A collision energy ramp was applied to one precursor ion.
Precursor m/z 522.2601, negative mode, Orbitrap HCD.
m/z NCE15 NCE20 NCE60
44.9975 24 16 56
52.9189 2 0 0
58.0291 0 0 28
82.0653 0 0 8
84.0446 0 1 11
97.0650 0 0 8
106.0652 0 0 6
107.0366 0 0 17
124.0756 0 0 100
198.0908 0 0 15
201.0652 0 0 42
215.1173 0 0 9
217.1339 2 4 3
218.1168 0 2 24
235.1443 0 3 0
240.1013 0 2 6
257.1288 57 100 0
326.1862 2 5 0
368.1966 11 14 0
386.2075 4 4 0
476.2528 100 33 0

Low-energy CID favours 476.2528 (C28H34N3O4-), whereas high-energy CID favours 124.0756 (C7H10NO-).
Q: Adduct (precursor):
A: [M+HCOO]-
Q: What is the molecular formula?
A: C28H35N3O4
Q: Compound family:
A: Benzoic acids and derivatives
Q: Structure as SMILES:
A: COc1ccc(C(=O)N(C2CCCC2)C2(C(=O)NCc3ccccc3)CCN(C(C)=O)CC2)cc1
Q: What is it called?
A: 1-ACETYL-N-BENZYL-4-(N-CYCLOPENTYL4-METHOXYBENZAMIDO)PIPERIDINE-4-CARBOXAMIDE
